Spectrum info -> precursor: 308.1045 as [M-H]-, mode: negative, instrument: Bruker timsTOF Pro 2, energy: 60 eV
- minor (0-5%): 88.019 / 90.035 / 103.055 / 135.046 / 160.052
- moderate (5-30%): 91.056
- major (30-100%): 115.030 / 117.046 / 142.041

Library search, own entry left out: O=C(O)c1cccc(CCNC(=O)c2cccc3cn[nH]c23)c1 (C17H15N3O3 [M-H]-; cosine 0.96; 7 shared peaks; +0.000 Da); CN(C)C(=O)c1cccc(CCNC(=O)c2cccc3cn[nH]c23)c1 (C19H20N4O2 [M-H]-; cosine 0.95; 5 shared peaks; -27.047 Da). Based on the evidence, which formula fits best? C17H15N3O3. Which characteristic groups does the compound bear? carboxylic acid, amide, benzene ring, pyrazole. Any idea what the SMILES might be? O=C(O)c1ccc(CCNC(=O)c2cccc3cn[nH]c23)cc1.
